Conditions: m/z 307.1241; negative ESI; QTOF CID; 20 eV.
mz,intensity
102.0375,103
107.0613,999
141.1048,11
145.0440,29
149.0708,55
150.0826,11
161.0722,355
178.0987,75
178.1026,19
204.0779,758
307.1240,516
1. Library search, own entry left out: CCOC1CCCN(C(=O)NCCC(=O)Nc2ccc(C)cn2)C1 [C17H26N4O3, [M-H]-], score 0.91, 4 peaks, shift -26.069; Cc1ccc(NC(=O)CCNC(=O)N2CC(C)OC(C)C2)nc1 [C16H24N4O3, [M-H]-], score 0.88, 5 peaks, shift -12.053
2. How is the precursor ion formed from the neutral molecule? [M-H]-
3. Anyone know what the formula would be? C14H20N4O2S
4. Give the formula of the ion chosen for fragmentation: C14H19N4O2S-
5. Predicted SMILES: O=C(NCCC(=O)Nc1ccc(C)cn1)N1CCSCC1
6. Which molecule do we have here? N-(5-methylpyridin-2-yl)-3-[(thiomorpholine-4-carbonyl)amino]propanamide
